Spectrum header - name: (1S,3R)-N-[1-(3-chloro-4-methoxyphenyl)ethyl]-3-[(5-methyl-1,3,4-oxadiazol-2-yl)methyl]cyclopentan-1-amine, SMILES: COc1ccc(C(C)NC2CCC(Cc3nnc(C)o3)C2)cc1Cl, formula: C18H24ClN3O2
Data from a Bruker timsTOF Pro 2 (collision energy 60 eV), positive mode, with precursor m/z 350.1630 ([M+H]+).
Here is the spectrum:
134.0731 100
169.0424 47 C9H10ClO+
103.0549 45 C8H7+
154.0186 40
119.0496 39 C8H7O+
91.0549 23 C7H7+
133.0654 16 C9H9O+
118.0418 12
Ion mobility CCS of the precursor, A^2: 184.5
